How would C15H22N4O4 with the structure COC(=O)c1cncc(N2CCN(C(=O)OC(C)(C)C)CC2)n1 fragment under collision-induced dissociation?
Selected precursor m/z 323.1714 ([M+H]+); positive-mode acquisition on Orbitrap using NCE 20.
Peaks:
strong (>30%): 223.1189 267.1088
medium (5-30%): 163.0977 209.1033 323.1712
weak (<5%): 57.0697 180.0766 181.1083
